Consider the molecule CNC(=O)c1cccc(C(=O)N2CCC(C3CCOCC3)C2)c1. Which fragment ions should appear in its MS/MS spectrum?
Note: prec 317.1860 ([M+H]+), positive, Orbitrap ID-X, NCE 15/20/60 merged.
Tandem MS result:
317.1862   100.0 C18H25N2O3+,
106.0648   67.4 C7H8N+,
162.0548   54.0 C9H8NO2+,
134.0597   25.6 C8H8NO+,
133.0281   10.6 C8H5O2+,
152.0702   8.9 C8H10NO2+,
286.1440   7.9 C17H20NO3+,
65.0383   4.4 C5H5+,
105.0332   4.3 C7H5O+,
103.0174   3.0 C7H3O+,
79.0539   2.3 C6H7+
